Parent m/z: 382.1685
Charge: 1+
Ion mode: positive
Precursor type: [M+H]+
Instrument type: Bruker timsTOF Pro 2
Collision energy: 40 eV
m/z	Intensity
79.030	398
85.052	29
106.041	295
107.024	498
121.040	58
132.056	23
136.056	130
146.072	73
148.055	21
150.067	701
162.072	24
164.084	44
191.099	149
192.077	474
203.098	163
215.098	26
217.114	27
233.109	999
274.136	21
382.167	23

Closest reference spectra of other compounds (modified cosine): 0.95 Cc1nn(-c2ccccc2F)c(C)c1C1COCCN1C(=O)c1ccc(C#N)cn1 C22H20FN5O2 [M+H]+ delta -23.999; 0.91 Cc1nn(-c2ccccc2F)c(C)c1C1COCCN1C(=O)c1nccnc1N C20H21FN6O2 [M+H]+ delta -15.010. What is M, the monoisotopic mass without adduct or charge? 381.1601. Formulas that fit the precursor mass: C22H24ClN3O (+1.1 ppm), C20H20FN5O2 (+2.9 ppm), C11H23F4N5O5 (-6.1 ppm), C17H30ClFNO3P (-6.2 ppm); 79 CHNOPSFCl formulas within 10 ppm. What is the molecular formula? C20H20FN5O2. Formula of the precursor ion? C20H21FN5O2+. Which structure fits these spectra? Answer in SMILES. Cc1nn(-c2ccccc2F)c(C)c1C1COCCN1C(=O)c1cnccn1. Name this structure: 3-[1-(2-fluorophenyl)-3,5-dimethyl-1H-pyrazol-4-yl]-4-(pyrazine-2-carbonyl)morpholine.
